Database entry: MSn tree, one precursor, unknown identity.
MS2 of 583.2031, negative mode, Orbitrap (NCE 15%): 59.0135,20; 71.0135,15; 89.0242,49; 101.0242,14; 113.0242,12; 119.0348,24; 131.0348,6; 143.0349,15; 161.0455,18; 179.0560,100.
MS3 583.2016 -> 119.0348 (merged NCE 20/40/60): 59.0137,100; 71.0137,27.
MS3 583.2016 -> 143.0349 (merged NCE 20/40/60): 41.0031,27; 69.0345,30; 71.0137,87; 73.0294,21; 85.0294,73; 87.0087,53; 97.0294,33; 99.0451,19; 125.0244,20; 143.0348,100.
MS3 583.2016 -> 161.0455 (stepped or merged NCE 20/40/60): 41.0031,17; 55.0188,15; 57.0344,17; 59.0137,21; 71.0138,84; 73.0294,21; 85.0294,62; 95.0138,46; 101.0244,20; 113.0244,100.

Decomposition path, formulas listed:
C27H35O14- -(C23H28O10)-> C4H7O4-
C27H35O14- -(C21H28O10)-> C6H7O4-
C27H35O14- -(C21H26O9)-> C6H9O5-
{"adduct": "[M+HCOO]-", "formula": "C26H34O12", "class": "Lignans, neolignans and related compounds / Lignan glycosides", "smiles": "COc1cc(C2OCC(C(OC3OC(CO)C(O)C(O)C3O)c3ccc(O)c(OC)c3)C2CO)ccc1O", "name": "Tanegoside (Not validated)"}
